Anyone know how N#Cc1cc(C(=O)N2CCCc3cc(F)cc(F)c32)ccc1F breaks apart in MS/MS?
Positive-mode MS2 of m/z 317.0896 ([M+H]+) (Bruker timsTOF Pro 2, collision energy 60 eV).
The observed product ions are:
93.014; 4.0 (C6H2F+)
99.011; 6.2
100.019; 45.1
103.055; 2.5
107.030; 3.6
120.025; 100.0 (C7H3FN+)
134.041; 9.0
135.048; 8.1 (C8H6FN+)
138.035; 3.3 (C7H5FNO+)
148.020; 33.3 (C8H3FNO+)
148.031; 47.8 (C9H5FO+)
149.028; 7.0 (C8H4FNO+)
